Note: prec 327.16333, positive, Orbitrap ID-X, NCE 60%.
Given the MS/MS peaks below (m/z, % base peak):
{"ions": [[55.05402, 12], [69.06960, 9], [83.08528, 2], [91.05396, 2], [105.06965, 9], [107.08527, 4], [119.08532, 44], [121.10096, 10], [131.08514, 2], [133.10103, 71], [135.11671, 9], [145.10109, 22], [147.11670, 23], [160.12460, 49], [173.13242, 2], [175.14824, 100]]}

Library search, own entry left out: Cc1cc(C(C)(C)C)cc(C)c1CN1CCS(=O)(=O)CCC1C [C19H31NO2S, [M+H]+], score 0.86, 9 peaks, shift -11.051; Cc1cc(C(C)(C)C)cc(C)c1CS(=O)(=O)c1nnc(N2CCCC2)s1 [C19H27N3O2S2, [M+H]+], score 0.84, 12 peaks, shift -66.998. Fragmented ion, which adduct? [M+H]+. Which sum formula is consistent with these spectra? C18H22N4S. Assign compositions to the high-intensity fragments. 175.14824 C13H19+; 160.12460 C12H16+; 119.08532 C9H11+. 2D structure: Cc1cc(C(C)(C)C)cc(C)c1CSc1ncnc2nc[nH]c12.
